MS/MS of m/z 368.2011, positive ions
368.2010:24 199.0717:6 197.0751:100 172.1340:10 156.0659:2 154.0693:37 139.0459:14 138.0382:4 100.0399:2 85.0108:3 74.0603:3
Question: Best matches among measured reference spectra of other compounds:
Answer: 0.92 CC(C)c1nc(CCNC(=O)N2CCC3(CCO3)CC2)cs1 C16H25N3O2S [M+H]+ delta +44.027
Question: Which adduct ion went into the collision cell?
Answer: [M+H]+
Question: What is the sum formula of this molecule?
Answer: C18H29N3O3S
Question: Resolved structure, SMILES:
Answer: CC(C)c1nc(CCNC(=O)N2CCOC3(CCOCC3)CC2)cs1
Question: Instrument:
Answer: Bruker timsTOF Pro 2
Question: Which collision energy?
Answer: 20/40/60 eV combined
Question: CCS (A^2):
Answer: 192.1
